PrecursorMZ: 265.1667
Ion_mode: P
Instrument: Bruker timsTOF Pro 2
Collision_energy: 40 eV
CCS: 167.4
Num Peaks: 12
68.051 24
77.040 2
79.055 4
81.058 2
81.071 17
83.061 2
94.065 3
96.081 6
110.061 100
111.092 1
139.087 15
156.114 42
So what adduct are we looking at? [M+H]+
Empirical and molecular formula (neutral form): C13H20N4O2
Label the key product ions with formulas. 156.114 C7H14N3O+, 139.087 C7H11N2O+, 110.061 C6H8NO+, 94.065 C6H8N+, 68.051 C4H6N+
Annotation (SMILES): Cc1noc(C)c1CNc1nnc(CCC(C)C)o1
